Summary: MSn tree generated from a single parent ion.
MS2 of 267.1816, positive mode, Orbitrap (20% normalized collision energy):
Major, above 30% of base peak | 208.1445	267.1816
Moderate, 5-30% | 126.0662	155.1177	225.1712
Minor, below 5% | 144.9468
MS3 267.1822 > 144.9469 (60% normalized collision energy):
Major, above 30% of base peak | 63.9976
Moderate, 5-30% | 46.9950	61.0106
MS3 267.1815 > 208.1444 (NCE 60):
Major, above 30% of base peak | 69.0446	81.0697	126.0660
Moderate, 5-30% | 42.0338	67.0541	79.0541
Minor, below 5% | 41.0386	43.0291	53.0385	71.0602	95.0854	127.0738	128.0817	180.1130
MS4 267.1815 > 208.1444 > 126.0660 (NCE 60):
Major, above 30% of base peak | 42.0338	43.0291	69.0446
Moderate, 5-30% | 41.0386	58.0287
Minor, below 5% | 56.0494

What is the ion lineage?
C13H23N4O2+ -(C2H5NO)-> C11H18N3O+ -(C6H10)-> C5H8N3O+
Precursor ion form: [M+H]+. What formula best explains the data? C13H22N4O2. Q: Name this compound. rac-N-[(1R,2R)-2-[(1,4-dimethyl-5-oxo-4,5-dihydro-1H-1,2,4-triazol-3-yl)methyl]cyclohexyl]acetamide. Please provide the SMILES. CC(=O)NC1CCCCC1Cc1nn(C)c(=O)n1C.
